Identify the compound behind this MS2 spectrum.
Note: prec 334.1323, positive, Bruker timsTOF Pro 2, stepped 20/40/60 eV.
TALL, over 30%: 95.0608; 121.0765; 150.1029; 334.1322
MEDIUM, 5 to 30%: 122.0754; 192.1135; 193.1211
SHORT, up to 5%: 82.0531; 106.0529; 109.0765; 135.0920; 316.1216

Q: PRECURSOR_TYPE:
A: [M+H]+
Q: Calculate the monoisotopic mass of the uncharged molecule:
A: 333.1244
Q: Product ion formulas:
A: 150.1029 C8H12N3+, 121.0765 C7H9N2+, 95.0608 C5H7N2+
Q: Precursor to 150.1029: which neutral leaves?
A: C9H9ClO2
Q: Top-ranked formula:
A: C17H20ClN3O2
Q: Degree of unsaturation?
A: 9
Q: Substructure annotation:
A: amide, benzene ring, piperidine, imidazole, aryl chloride
Q: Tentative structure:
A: Cc1cc(Cl)ccc1OCC(=O)N1CCCC(c2ncc[nH]2)C1
